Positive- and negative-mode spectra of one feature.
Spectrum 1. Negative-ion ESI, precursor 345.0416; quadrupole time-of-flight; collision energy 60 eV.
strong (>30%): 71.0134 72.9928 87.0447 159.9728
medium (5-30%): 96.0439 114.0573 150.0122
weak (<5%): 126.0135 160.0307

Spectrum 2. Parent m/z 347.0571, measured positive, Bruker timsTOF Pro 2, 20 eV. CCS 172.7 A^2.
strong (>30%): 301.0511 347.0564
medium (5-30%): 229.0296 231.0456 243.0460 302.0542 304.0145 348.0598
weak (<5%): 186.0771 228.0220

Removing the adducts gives 346.0489 from 345.0416 as [M-H]-; 346.0498 from 347.0571 as [M+H]+.
Anyone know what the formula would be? C14H16Cl2N2O4. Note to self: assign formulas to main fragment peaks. from the [M-H]- precursor, 159.9728 C6H4Cl2N-, 150.0122 C8H5ClN-, 114.0573 C5H8NO2-, 72.9928 C2HO3-, 71.0134 C3H3O2-. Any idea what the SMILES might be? O=C(O)COCC(=O)N1CCN(c2ccc(Cl)cc2Cl)CC1. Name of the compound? 2-{2-[4-(2,4-dichlorophenyl)piperazin-1-yl]-2-oxoethoxy}acetic acid.
